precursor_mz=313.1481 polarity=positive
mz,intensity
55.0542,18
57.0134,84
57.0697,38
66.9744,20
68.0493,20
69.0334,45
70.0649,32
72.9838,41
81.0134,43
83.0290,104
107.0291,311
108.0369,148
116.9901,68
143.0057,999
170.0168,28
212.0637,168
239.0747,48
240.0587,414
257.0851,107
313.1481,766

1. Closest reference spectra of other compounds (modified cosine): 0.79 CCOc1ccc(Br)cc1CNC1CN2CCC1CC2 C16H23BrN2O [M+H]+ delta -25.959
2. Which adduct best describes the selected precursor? [M+H]+
3. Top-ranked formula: C16H22ClFN2O
4. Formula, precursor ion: C16H23ClFN2O+
5. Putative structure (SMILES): CC(C)(C)NC(=O)C1CCN(Cc2c(F)cccc2Cl)C1
6. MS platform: Orbitrap ID-X, MSn scans merged into one pseudo-MS2
7. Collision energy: stepped or merged NCE 20/40/45/60
